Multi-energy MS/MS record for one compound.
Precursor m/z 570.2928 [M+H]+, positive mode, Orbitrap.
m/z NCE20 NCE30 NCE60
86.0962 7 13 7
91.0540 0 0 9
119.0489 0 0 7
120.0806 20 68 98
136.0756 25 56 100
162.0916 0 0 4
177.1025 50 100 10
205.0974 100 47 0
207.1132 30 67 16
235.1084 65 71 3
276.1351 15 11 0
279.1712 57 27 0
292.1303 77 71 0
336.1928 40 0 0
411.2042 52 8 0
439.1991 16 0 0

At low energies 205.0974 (C11H13N2O2+) dominates the spectrum; 136.0756 (C8H10NO+) does so at high energies.
Fragments: 439.1991 C23H27N4O5+, 411.2042 C22H27N4O4+, 336.1928 C17H26N3O4+, 292.1303 C14H18N3O4+, 279.1712 C15H23N2O3+, 276.1351 C14H18N3O3+, 235.1084 C12H15N2O3+, 207.1132 C11H15N2O2+
Formula: C29H39N5O7
Name: DADLE
Smiles: CC(C)CC(NC(=O)C(Cc1ccccc1)NC(=O)CNC(=O)C(C)NC(=O)C(N)Cc1ccc(O)cc1)C(=O)O
